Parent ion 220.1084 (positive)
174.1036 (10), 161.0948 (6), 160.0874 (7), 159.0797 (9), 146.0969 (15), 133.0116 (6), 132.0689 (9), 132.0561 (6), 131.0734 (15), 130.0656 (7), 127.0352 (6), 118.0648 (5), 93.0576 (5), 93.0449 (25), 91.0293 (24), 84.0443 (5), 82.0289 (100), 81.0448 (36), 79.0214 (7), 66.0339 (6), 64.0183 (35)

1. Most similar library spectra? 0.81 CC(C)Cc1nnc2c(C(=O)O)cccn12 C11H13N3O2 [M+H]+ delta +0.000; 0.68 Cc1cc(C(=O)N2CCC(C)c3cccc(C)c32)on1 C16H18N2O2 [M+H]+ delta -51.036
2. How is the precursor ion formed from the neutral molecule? [M+H]+
3. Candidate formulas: C11H13N3O2 (+1.6 ppm), C8H14FN3O3 (-3.6 ppm)
4. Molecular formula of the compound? C11H13N3O2
5. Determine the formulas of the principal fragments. 93.0449 C5H5N2+, 81.0448 C4H5N2+, 64.0183 C4H2N+
6. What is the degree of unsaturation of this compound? 7
7. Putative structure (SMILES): Cc1ccc(C)n1-c1c(C(=O)O)cnn1C
8. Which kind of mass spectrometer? Orbitrap ID-X
9. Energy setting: NCE 60
